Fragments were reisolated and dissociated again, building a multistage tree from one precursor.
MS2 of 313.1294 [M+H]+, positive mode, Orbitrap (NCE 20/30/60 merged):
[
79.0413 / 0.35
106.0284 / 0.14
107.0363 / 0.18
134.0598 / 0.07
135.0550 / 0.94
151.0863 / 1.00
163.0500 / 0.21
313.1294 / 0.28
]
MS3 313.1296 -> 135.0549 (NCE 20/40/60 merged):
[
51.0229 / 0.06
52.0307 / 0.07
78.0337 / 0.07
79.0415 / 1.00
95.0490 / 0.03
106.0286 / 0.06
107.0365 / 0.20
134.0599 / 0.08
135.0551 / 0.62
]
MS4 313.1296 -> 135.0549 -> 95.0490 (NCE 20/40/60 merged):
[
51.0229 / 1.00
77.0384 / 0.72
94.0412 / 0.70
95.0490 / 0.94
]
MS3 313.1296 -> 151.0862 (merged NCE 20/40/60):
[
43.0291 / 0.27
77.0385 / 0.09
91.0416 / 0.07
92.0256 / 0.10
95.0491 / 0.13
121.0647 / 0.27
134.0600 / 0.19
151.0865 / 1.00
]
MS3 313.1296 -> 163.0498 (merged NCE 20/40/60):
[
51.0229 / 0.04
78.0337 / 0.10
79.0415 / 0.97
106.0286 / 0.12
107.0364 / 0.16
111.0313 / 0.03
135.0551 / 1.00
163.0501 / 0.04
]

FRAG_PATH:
C16H17N4O3+ -(C9H10N2O2)-> C7H7N2O+ -(CN2)-> C6H7O+
C16H17N4O3+ -(C8H6N2O2)-> C8H11N2O+
C16H17N4O3+ -(C8H10N2O)-> C8H7N2O2+
Formula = C16H16N4O3
Smiles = COc1ccc(C=NNC(=O)CNC(=O)c2ccncc2)cc1
Name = N-{2-[2-(4-methoxybenzylidene)hydrazino]-2-oxoethyl}isonicotinamide
